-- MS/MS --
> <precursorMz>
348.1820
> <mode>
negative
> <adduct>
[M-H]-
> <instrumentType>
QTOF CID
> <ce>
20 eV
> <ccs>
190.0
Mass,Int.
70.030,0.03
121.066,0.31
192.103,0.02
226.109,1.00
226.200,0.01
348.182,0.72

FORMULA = C19H27NO5
RDBE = 7
SMILES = Cc1ccc(C)c(OCCC(=O)NCC(C(=O)O)C2CCOCC2)c1
